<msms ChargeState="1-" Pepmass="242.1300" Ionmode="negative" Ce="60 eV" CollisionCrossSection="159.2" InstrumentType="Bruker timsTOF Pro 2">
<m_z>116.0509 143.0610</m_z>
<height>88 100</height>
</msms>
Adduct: [M-H]-
Neutral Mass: 243.1372
Formula: C14H17N3O
Smiles: CCN(CC)C(=O)Nc1cnc2ccccc2c1
